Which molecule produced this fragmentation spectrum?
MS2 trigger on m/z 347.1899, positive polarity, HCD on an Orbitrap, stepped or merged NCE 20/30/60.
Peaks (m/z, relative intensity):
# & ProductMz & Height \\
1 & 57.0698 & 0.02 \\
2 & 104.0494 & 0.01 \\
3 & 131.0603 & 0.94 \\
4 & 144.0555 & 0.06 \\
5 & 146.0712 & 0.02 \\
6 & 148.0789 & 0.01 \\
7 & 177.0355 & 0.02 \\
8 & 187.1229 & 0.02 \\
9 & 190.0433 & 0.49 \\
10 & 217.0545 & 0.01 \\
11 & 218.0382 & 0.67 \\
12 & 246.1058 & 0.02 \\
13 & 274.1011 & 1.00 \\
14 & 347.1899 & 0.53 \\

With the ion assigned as [M+H]+, the free molecule has mass 347.1899 - 1.0073 = 346.1826.
The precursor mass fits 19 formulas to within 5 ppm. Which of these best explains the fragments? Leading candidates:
C10H22N10O4 +0.2 ppm, 68%
C18H26N4OS -0.3 ppm, 100%
C12H25F3N4O4 -0.5 ppm, 67%
C17H28ClFN2O2 +0.8 ppm, 68%
C16H28FN2O3P +1.3 ppm, 67%
m/z 148.0789 -> C6H14NOS+ (from C18H26N4OS); no match within C10H22N10O4.
We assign C18H26N4OS, which fits the MS/MS peaks best (-0.3 ppm; RDBE = 8).
Fragments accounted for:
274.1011 C14H16N3OS+, loss of C4H11N
218.0382 C10H8N3OS+, loss of C8H19N
190.0433 C9H8N3S+, loss of C9H19NO
144.0555 C8H6N3+, loss of C10H21NOS
131.0603 C8H7N2+, loss of C10H20N2OS
Fragment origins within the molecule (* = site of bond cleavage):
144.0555 *Nc1nc(*)nc2ccccc12
131.0603 *c1nc(*)c2ccccc2n1
Assigned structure CCCCNc1nc(SCC(=O)NC(C)CC)nc2ccccc12; molecular formula C18H26N4OS.
